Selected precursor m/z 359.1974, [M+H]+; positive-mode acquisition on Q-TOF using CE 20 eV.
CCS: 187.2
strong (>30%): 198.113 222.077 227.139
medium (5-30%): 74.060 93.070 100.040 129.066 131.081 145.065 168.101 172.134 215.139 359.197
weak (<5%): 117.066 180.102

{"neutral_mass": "358.1893", "precursor_ion": "C20H27N2O4+", "fragments": "227.139 C11H19N2O3+; 198.113 C10H16NO3+; 172.134 C9H18NO2+", "formula": "C20H26N2O4", "rdbe": "9", "groups": "urea; benzene ring; furan", "smiles": "Cc1oc2ccccc2c1CNC(=O)N1CCOC2(CCOCC2)CC1"}
